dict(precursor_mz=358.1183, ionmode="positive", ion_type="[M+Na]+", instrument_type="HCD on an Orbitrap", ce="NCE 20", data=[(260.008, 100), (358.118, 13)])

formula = C18H22ClNO3
class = Phenoxyacetic acid derivatives
smiles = CCCCCC(C)OC(=O)COc1ccc(Cl)c2cccnc12
name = Cloquintocet-mexyl
